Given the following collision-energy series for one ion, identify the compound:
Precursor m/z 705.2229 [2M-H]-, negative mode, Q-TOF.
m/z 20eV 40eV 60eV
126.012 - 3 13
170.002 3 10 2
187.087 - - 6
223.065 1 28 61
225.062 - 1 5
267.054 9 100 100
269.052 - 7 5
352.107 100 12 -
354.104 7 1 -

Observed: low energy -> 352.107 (C16H19ClN3O4-) base peak; high energy -> 267.054 (C12H12ClN2O3-) base peak.
1. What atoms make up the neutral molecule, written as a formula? C16H20ClN3O4
2. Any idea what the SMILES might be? C(C)(C)NC(=O)N1CCCC1C(=O)Nc1ccc(Cl)c(C(=O)O)c1
3. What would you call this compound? 2-chloro-5-[(2S)-1-[(propan-2-yl)carbamoyl]pyrrolidine-2-amido]benzoic acid
